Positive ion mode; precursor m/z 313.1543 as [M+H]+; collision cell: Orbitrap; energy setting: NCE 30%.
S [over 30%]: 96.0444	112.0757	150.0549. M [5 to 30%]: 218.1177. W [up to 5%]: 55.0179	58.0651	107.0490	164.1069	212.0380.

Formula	C18H20N2O3
Groups	amide; benzene ring; pyridine
Smiles	CC1CN(C(=O)CCn2ccccc2=O)Cc2ccccc2O1
